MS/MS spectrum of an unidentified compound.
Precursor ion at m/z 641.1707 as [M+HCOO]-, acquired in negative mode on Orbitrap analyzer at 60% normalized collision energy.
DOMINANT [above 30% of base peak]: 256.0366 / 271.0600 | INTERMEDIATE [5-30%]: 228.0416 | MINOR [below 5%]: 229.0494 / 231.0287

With [M+HCOO]- as the ion type, we get M = 641.1707 - 44.9982 = 596.1725.
There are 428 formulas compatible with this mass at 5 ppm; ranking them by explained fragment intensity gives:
C26H35F3O8S2 -0.1 ppm, 100%
C34H25N6O3P -0.1 ppm, 100%
C20H29FN6O14 -0.1 ppm, 100%
C24H24N10O9 -0.5 ppm, 100%
C27H32O15 -2.7 ppm, 100%
Coverage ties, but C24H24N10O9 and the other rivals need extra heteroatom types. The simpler C27H32O15 is right (-2.7 ppm; RDBE 12).
Fragments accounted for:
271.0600 C15H11O5-, loss of C13H22O12
256.0366 C14H8O5-, loss of C14H25O12
229.0494 C13H9O4-, loss of C15H24O13
228.0416 C13H8O4-, loss of C15H25O13
Putative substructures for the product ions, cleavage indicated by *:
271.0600 *Oc1cc(OC)cc2cc(O)c3c(=O)cc(C)oc3c12
Final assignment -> Isorubrofusarin-6-O-|A-gentiobioside, C27H32O15, COc1cc(OC2OC(COC3OC(CO)C(O)C(O)C3O)C(O)C(O)C2O)c2c(c1)cc(O)c1c(=O)cc(C)oc12
What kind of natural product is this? Polyketides / Xanthones / Methyl xanthones
Typical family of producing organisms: Fabaceae
